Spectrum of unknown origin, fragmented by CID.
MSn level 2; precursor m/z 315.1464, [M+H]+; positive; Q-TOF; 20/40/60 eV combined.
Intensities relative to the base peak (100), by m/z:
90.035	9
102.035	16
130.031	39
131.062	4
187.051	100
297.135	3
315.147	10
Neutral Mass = 314.1379
Precursor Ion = C16H19N4O3+
Fragments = 187.051 C10H7N2O2+, 131.062 C8H7N2+, 130.031 C8H4NO+, 102.035 C7H4N+, 90.035 C6H4N+
Formula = C16H18N4O3
Rdbe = 10
Groups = amide, lactam, benzene ring
Smiles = Cc1noc(-c2ccccc2C(=O)NC2CCCCNC2=O)n1
